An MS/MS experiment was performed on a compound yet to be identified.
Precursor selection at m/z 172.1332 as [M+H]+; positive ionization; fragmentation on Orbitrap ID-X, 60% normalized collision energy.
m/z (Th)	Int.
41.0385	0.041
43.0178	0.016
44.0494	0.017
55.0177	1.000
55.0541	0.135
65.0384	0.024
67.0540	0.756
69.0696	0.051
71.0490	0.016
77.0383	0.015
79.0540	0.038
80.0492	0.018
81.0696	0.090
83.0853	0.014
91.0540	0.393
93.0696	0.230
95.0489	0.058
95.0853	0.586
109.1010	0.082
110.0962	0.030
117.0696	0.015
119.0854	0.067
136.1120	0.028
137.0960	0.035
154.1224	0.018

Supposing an [M+H]+ ion, M works out to 172.1332 - 1.0073 = 171.1259 Da.
A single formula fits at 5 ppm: C9H17NO2 (0.0 ppm; RDBE 2).
Subformula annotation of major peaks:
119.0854 C9H11+, loss of H7NO2
109.1010 C8H13+, loss of CH5NO2
95.0853 C7H11+, loss of C2H7NO2
95.0489 C6H7O+, loss of C3H11NO
93.0696 C7H9+, loss of C2H9NO2
81.0696 C6H9+, loss of C3H9NO2
67.0540 C5H7+, loss of C4H11NO2
55.0541 C4H7+, loss of C5H11NO2
55.0177 C3H3O+, loss of C6H15NO
Which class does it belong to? Amino acids, peptides, and analogues
Taken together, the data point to gabapentin (C9H17NO2; C1CCCC(CN)(CC(=O)O)C1).
